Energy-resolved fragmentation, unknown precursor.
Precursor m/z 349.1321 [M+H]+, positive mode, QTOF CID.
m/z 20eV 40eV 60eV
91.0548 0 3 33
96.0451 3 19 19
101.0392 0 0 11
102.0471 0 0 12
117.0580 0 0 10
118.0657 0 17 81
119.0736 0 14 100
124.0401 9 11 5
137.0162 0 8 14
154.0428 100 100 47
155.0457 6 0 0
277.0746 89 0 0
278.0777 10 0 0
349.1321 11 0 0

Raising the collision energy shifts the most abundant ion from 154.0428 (C8H9ClN+) to 119.0736 (C8H9N+).
Which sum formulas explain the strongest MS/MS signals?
277.0746 C14H14ClN2O2+; 154.0428 C8H9ClN+; 137.0162 C8H6Cl+; 124.0401 C6H6NO2+; 119.0736 C8H9N+; 118.0657 C8H8N+; 117.0580 C8H7N+; 102.0471 C8H6+
Give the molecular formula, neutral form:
C18H21ClN2O3
In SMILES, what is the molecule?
Cc1cc(CC(=O)N2CC(c3ccccc3Cl)OCC2(C)C)no1
Name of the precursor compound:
1-[2-(2-chlorophenyl)-5,5-dimethylmorpholin-4-yl]-2-(5-methyl-1,2-oxazol-3-yl)ethan-1-one
